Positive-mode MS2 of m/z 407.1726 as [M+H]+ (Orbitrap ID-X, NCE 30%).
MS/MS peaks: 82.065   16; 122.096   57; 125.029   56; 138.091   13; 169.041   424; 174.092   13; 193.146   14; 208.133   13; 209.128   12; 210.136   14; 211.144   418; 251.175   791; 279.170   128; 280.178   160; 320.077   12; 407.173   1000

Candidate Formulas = C15H28ClN6O3P (+1.0 ppm), C21H27ClN2O4 (-1.5 ppm), C18H30O8S (-2.0 ppm), C13H24FN8O4P (+2.7 ppm), C16H29F3O6S (+4.0 ppm); 69 CHNOPSFCl formulas within 5 ppm
Formula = C21H27ClN2O4
Groups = amide, lactam, benzene ring, piperidine, morpholine, pyrrolidine, aryl chloride
Smiles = CN1CC2(CC3CCC(C2)N3C(=O)C(C)(C)Oc2ccc(Cl)cc2)OCC1=O
